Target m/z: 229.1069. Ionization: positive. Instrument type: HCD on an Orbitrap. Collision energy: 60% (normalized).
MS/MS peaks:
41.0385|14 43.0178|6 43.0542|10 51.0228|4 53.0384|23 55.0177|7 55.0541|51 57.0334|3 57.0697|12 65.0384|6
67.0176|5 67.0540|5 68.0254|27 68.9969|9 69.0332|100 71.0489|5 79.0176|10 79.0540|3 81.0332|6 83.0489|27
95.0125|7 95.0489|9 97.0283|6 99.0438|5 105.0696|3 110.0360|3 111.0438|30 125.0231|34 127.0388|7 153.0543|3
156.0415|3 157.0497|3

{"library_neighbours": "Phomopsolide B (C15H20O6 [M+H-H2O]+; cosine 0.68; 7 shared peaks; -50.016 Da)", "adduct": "[M+H]+", "formula": "C11H16O5", "name": "(1'S,2'R)-LL-P880gamma", "smiles": "CCCC(O)C(O)c1cc(OC)cc(=O)o1"}
